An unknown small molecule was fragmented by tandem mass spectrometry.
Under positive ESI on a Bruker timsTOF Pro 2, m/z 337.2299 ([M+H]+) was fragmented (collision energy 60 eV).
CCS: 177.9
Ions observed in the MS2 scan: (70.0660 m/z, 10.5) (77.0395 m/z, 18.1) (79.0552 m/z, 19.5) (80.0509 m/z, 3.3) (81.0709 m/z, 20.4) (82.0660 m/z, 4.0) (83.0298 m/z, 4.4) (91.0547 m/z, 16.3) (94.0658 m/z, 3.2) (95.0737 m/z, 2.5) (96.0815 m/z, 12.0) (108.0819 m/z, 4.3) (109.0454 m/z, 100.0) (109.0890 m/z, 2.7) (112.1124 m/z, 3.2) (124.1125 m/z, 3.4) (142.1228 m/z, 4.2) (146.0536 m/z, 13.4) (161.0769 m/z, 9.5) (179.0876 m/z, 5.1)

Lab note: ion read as [M+H]+, so M = 337.2299 - 1.0073 = 336.2226 Da.
18 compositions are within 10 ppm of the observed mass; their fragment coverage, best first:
C19H29FN2O2 +3.9 ppm, 100%
C24H29F -8.0 ppm, 78%
C12H26F2N8O +8.5 ppm, 50%
Evidence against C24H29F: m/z 96.0815 is matched only by C6H10N+ from C19H29FN2O2.
The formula C19H29FN2O2 best accounts for the observed fragments, at +3.9 ppm and RDBE 6.
Consistent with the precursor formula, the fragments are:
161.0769 C11H10F+, loss of C8H20N2O2
146.0536 C10H7F+, loss of C9H23N2O2
109.0454 C7H6F+, loss of C12H24N2O2; fluorobenzyl
96.0815 C6H10N+, loss of C13H20FNO2
91.0547 C7H7+, loss of C12H23FN2O2; benzyl/tropylium
81.0709 C6H9+, loss of C13H21FN2O2
70.0660 C4H8N+, loss of C15H22FNO2
Substructure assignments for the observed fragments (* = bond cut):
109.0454 *Cc1cccc(F)c1
96.0815 *C1(*)CCN(C)CC1
91.0547 *Cc1cccc(*)c1
Structure: CC(CC(=O)NC1(CCO)CCN(C)CC1)Cc1cccc(F)c1 (C19H29FN2O2).
